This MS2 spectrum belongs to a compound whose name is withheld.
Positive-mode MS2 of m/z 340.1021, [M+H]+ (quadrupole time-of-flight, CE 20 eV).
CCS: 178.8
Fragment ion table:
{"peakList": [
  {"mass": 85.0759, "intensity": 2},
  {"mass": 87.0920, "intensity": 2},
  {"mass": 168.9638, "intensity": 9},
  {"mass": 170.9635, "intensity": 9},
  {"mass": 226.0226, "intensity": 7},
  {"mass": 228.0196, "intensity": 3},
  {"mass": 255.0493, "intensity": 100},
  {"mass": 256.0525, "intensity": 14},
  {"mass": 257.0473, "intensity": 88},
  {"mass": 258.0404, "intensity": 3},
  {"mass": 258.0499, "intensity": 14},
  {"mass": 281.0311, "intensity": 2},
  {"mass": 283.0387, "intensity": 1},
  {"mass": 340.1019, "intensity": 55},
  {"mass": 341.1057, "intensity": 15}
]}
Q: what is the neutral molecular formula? C15H22BrN3O. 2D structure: C1CN(Cc2ccc(Br)cc2)CCN1C(=O)C(N)CC.
